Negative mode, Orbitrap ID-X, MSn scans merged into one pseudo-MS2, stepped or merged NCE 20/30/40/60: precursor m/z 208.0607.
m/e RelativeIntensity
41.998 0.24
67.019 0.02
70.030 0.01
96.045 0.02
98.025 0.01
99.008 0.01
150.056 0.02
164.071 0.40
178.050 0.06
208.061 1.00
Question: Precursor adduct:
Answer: [M-H]-
Question: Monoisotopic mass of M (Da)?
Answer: 209.0688
Question: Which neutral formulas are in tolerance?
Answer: C5H12ClN5O2 (+0.1 ppm), C11H12FNS (+2.5 ppm), C8H13F2NOS (-2.9 ppm), C10H11NO4 (-4.0 ppm)
Question: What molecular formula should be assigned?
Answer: C10H11NO4
Question: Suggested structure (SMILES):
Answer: O=C(O)C1CC(=O)N(Cc2ccco2)C1
